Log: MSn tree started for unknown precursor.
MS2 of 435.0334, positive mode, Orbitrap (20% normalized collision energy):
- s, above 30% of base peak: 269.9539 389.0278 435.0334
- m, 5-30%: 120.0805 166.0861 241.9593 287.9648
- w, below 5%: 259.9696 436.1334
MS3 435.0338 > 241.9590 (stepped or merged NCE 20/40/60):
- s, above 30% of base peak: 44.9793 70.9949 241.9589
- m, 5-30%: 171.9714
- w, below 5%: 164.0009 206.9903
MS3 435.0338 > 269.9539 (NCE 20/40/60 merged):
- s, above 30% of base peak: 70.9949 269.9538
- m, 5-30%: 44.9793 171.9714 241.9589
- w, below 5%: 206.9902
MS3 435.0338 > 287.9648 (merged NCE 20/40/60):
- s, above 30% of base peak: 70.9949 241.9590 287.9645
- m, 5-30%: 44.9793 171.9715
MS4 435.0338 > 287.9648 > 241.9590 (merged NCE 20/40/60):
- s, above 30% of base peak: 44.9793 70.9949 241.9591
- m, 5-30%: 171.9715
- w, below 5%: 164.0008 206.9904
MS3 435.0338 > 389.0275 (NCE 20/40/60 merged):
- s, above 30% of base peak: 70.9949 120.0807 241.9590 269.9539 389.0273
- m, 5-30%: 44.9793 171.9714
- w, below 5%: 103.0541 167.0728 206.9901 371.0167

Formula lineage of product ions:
C20H17Cl2N2O3S+ -(C10H11NO3)-> C10H6Cl2NS+
C20H17Cl2N2O3S+ -(C9H11NO2)-> C11H6Cl2NOS+
C20H17Cl2N2O3S+ -(CH2O2)-> C19H15Cl2N2OS+
ADDUCT	[M+H]+
FORMULA	C20H16Cl2N2O3S
SMILES	O=C(Cc1csc(-c2c(Cl)cccc2Cl)n1)NC(Cc1ccccc1)C(=O)O
